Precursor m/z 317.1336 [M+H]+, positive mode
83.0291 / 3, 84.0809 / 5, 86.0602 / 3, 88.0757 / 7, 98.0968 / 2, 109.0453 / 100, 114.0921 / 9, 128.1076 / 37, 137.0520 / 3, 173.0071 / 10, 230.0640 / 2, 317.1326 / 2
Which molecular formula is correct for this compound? C14H21FN2O3S. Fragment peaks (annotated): 173.0071 C7H6FO2S+, 128.1076 C7H14NO+, 114.0921 C6H12NO+, 109.0453 C7H6F+, 88.0757 C4H10NO+. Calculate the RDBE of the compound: 5. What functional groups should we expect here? tertiary amine; sulfonamide; benzene ring; morpholine; aryl fluoride. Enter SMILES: Cc1ccc(F)cc1S(=O)(=O)NCC(C)N1CCOCC1. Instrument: Bruker timsTOF Pro 2. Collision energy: 40 eV. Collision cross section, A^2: 168.1.
